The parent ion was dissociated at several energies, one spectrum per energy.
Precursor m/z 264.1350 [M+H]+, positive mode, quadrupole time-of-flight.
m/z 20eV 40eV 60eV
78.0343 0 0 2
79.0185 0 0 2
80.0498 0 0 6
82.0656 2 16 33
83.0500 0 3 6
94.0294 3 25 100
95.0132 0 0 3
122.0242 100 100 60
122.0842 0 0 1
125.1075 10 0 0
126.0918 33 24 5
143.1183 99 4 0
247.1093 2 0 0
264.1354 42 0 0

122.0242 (C6H4NO2+) rules the low-energy spectrum, and 94.0294 (C5H4NO+) rules the high-energy one.
FRAGMENTS	143.1183 C7H15N2O+; 126.0918 C7H12NO+; 125.1075 C7H13N2+; 122.0242 C6H4NO2+; 94.0294 C5H4NO+; 82.0656 C5H8N+
FORMULA	C13H17N3O3
SMILES	NC(=O)CC1CCN(C(=O)c2ccc(O)nc2)CC1
